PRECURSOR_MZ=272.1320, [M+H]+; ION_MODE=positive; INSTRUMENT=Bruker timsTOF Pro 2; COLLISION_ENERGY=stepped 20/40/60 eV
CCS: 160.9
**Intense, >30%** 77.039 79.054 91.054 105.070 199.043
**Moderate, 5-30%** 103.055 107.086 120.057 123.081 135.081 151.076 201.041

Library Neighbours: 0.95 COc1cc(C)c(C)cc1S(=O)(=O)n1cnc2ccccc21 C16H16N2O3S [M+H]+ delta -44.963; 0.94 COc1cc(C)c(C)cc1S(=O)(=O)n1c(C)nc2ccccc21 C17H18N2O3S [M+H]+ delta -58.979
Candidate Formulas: C13H21NO3S (+1.9 ppm), C10H22FNO4S (-2.3 ppm), C8H22ClN5OS (+5.0 ppm), C11H18FN5S (-7.3 ppm), C9H21NO8 (-7.4 ppm); 15 CHNOPSFCl formulas within 10 ppm
Formula: C13H21NO3S
Diagnostic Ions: 77.039 = phenyl
Smiles: COc1cc(C)c(C)cc1S(=O)(=O)NCC(C)C
